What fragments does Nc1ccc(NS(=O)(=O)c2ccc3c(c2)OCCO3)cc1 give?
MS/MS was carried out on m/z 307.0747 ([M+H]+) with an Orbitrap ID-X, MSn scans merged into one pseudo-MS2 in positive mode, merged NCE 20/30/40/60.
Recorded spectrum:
107.0602 100
80.0494 77
53.0385 40
307.0749 23
108.0679 20
63.0229 13
91.0541 12
65.0385 6
54.0338 4
64.0307 4
90.0337 3
